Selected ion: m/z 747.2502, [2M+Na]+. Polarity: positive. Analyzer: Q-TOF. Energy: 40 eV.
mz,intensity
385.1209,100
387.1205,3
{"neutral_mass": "362.1300", "formula": "C18H22N2O4S", "precursor_ion": "C36H44N4NaO8S2+"}
